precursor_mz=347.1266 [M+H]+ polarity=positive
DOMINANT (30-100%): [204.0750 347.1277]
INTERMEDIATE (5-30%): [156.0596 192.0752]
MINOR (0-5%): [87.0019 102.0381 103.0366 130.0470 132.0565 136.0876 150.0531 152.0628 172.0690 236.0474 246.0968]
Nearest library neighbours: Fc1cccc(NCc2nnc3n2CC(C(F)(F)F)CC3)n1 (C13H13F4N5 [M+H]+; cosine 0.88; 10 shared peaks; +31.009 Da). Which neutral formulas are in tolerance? C12H20Cl2N8 (+1.5 ppm), C13H17F3N6S (+1.7 ppm), C14H19F5O4 (-3.0 ppm), C18H22N2OS2 (+5.7 ppm), C13H27ClO6S (-6.8 ppm); 84 CHNOPSFCl formulas within 10 ppm. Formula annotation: C13H17F3N6S. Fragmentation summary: 204.0750 C8H9F3N3+, 192.0752 C7H9F3N3+, 156.0596 C6H10N3S+. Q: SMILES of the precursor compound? CC(C)c1nsc(NCc2nnc3n2CCC(C(F)(F)F)C3)n1. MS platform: Bruker timsTOF Pro 2. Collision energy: stepped 20/40/60 eV. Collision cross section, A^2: 177.4.
